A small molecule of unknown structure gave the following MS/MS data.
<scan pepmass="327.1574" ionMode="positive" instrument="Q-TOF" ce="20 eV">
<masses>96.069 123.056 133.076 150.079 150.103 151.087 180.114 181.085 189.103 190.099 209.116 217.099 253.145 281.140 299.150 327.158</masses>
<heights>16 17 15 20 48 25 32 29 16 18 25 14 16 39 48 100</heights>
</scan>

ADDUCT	[M+H]+
FORMULA	C16H18N6O2
NAME	2-(1H-1,2,3-benzotriazol-1-yl)-N-[(2S,3S)-2-(1-methyl-1H-pyrazol-5-yl)oxolan-3-yl]acetamide
SMILES	Cn1nccc1C1OCCC1NC(=O)Cn1nnc2ccccc21
